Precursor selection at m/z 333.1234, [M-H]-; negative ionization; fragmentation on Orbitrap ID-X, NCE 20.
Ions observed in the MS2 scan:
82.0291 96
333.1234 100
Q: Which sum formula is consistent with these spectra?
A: C20H18N2O3
Q: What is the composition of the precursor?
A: C20H17N2O3-
Q: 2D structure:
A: O=c1nc(C)n(-c2ccccc2OC(C)=O)c(C)c1-c1ccccc1
